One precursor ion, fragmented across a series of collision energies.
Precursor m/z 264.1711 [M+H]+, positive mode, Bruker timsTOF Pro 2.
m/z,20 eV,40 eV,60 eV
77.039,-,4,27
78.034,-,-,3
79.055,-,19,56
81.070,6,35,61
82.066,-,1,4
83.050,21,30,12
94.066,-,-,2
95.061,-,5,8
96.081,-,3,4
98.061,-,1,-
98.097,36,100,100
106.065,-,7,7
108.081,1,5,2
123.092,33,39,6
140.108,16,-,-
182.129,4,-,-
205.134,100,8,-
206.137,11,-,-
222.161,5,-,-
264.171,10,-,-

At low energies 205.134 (C12H17N2O+) dominates the spectrum; 98.097 (C6H12N+) does so at high energies.
{"fragments": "205.134 C12H17N2O+, 140.108 C8H14NO+, 123.092 C7H11N2+, 98.097 C6H12N+, 83.050 C5H7O+, 81.070 C6H9+, 79.055 C6H7+, 77.039 C6H5+", "formula": "C14H21N3O2", "smiles": "CC(=O)NC1(c2noc(C3CC3C)n2)CCCCC1", "name": "N-{1-[5-(2-methylcyclopropyl)-1,2,4-oxadiazol-3-yl]cyclohexyl}acetamide"}
